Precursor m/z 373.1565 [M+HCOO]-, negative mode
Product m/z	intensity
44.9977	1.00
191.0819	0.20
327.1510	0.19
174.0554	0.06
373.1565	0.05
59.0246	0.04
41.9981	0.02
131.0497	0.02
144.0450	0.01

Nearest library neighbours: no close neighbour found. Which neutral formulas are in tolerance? C19H21FN2O2 (-1.2 ppm), C11H23ClF2N6O (-2.1 ppm), C15H30Cl2O3 (+3.3 ppm), C13H27Cl2FN4 (-4.2 ppm), C12H26F2N4S2 (+4.9 ppm); 23 CHNOPSFCl formulas within 5 ppm. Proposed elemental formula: C19H21FN2O2. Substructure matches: alcohol, urea, benzene ring, aryl fluoride. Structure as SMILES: CC(Cc1ccccc1F)NC(=O)NC1Cc2ccccc2C1O. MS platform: Orbitrap ID-X. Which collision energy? stepped or merged NCE 15/20/60.
